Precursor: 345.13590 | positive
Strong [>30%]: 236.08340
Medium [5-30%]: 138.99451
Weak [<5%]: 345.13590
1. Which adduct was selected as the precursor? [M+H]+
2. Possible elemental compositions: C11H25ClN4O4S (+0.3 ppm), C19H21ClN2O2 (-1.5 ppm), C13H26Cl2N2O4 (+4.8 ppm); 37 CHNOPSFCl formulas within 5 ppm
3. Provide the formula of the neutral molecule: C19H21ClN2O2
4. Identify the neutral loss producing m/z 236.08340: C6H7NO
5. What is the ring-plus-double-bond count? 10
6. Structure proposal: Cc1cc(OCC2CCCN(C(=O)c3ccc(Cl)cc3)C2)ccn1
7. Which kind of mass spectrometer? Orbitrap ID-X
8. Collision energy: 20% (normalized)
